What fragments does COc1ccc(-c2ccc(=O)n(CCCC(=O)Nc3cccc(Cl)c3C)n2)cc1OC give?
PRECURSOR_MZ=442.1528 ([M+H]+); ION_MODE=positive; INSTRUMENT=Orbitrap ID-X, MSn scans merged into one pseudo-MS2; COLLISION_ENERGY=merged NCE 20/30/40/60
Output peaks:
big peaks (30-100%): m/z 301.118 / 273.123
mid-size peaks (5-30%): m/z 233.092 / 245.092 / 213.066 / 217.086 / 214.074 / 210.068 / 229.061
small peaks (0-5%): m/z 442.152 / 230.069 / 201.066 / 257.092 / 217.061 / 168.021 / 125.015 / 173.060 / 69.033 / 258.100 / 202.050
